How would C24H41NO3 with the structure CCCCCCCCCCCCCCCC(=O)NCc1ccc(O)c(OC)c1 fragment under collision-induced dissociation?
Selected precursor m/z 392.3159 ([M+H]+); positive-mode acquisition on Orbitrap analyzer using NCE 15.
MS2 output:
137.060 100 C8H9O2+
239.238 4 C16H31O+
268.264 9 C17H34NO+
392.317 5 C24H42NO3+
